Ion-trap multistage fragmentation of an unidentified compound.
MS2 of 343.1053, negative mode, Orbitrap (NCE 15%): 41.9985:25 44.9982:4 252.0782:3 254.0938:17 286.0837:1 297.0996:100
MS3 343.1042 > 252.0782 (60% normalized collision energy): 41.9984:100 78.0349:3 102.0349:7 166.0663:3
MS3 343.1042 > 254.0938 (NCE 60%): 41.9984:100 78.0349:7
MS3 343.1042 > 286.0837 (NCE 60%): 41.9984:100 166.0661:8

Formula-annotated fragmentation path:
C16H15N4O5- -(C2H5NO3)-> C14H10N3O2-
C16H15N4O5- -(C2H3NO3)-> C14H12N3O2-
Q: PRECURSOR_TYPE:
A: [M+HCOO]-
Q: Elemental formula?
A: C15H14N4O3
Q: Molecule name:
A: N2-[carbamoyl(phenyl)methyl]pyridine-2,6-dicarboxamide
Q: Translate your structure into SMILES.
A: NC(=O)C(NC(=O)c1cccc(C(N)=O)n1)c1ccccc1
